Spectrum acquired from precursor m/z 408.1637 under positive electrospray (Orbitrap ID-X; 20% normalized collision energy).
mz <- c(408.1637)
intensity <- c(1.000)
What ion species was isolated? [M+H]+
Molecule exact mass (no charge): 407.1569
Deduce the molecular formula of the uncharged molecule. C19H20F3N5O2
